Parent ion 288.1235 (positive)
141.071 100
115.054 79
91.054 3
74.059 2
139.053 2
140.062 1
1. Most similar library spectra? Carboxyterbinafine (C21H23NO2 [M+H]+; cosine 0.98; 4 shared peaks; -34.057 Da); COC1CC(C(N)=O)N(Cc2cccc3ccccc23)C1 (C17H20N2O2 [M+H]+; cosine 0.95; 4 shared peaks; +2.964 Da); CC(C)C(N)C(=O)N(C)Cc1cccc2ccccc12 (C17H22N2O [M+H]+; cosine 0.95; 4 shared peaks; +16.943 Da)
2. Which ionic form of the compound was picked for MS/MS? [M+H]+
3. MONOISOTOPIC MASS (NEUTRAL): 287.1158
4. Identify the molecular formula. C16H17NO4
5. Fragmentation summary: 141.071 C11H9+; 91.054 C7H7+
6. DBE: 9
7. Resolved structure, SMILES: CC(O)C(NC(=O)Cc1cccc2ccccc12)C(=O)O
8. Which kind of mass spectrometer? Bruker timsTOF Pro 2
9. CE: 60 eV
10. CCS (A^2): 163.0
